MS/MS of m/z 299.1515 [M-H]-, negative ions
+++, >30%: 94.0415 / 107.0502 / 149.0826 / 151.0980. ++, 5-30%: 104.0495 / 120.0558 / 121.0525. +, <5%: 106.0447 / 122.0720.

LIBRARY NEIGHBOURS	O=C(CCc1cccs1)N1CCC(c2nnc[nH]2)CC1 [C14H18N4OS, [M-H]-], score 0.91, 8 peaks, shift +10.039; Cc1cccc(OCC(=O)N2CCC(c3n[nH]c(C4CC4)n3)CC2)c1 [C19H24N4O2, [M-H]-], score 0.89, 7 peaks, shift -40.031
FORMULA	C16H20N4O2
FRAGMENTS	151.0980 C7H11N4-; 149.0826 C7H9N4-; 122.0720 C6H8N3-; 121.0525 C5H5N4-; 120.0558 C6H6N3-; 107.0502 C7H7O-; 104.0495 C7H6N-; 94.0415 C4H4N3-
RDBE	9
GROUPS	amide, benzene ring, piperidine
SMILES	Cc1ccc(OCC(=O)N2CCC(c3nnc[nH]3)CC2)cc1
INSTRUMENT	Bruker timsTOF Pro 2
COLLISION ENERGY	60 eV
CCS	188.0
